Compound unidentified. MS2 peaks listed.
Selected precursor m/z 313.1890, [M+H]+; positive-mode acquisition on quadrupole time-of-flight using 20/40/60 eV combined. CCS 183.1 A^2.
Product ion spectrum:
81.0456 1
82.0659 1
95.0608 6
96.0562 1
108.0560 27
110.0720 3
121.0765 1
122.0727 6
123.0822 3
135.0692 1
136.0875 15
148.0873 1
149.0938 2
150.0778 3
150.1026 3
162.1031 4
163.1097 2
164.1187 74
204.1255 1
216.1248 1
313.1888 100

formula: C15H20N8
smiles: Cc1nnc2ccc(NC3CCCN(c4cnn(C)c4)C3)nn12
